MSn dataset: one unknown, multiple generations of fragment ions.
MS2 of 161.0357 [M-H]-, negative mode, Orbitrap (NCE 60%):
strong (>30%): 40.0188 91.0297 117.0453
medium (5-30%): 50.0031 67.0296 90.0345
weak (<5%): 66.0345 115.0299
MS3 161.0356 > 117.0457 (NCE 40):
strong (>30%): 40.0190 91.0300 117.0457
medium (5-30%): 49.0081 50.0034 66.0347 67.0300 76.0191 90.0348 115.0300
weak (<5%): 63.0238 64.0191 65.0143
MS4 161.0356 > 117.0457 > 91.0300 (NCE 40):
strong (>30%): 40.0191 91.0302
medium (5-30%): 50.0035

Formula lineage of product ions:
C8H5N2O2- -(CO2)-> C7H5N2- -(C2H2)-> C5H3N2-
1. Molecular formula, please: C8H6N2O2
2. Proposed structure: O=C(O)c1ccc2nccn2c1
